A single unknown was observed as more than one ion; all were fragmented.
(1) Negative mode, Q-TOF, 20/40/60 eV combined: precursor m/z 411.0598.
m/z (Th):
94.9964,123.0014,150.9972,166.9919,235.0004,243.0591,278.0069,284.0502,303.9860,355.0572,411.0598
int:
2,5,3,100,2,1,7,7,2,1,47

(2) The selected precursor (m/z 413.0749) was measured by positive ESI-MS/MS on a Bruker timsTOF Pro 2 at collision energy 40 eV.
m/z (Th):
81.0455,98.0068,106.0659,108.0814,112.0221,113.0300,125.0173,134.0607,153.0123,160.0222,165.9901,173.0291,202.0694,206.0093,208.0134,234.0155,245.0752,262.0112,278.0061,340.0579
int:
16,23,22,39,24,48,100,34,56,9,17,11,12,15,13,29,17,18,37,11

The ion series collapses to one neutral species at 412.0671 from 411.0598 as [M-H]-, 412.0676 from 413.0749 as [M+H]+.
Formula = C19H16N4O3S2
Fragments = from the [M-H]- precursor, 166.9919 C6H3N2O2S-, 123.0014 C5H3N2S-
Smiles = Cc1ccc(NC(=O)Cc2nc(Cn3nc(-c4cccs4)oc3=O)cs2)cc1
